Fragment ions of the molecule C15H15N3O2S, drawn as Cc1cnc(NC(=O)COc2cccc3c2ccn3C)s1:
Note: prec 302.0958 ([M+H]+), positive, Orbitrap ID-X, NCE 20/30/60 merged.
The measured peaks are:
>30%: 114.024 [C4H6N2S+]; 115.032 [C4H7N2S+]
5-30%: 127.032 [C5H7N2S+]; 132.081 [C9H10N+]; 155.027 [C6H7N2OS+]; 160.076 [C10H10NO+]; 188.071 [C11H10NO2+]; 302.095 [C15H16N3O2S+]
